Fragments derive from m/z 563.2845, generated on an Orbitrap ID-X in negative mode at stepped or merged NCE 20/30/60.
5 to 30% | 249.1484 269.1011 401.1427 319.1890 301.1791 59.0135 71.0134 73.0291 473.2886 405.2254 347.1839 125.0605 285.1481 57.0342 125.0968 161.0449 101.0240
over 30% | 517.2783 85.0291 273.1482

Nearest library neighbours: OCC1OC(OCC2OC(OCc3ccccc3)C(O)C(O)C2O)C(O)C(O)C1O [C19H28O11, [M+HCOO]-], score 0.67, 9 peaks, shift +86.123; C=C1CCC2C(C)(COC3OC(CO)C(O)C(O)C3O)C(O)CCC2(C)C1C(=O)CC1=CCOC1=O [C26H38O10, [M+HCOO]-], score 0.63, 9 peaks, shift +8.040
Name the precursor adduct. [M+HCOO]-
Enter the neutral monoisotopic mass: 518.2880
Suggest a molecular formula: C29H42O8
Precursor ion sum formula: C30H43O10-
Product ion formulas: 517.2783 C29H41O8-, 319.1890 C19H27O4-, 301.1791 C19H25O3-, 273.1482 C17H21O3-, 249.1484 C15H21O3-, 85.0291 C4H5O2-, 71.0134 C3H3O2-, 59.0135 C2H3O2-
Neutral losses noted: CH2O2 (formic acid from the adduct) to 517.2783
Marker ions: 59.0135 = acetate or sugar cross-ring ion
What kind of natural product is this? Terpenoids / Steroids / Ecdysteroids
Molecular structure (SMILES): CC1OC(=O)C(C)C1CC(=O)C(C)(O)C1CCC2(O)C3=CC(=O)C4CC(O)C(O)CC4(C)C3CCC12C
Reference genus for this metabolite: Ajuga
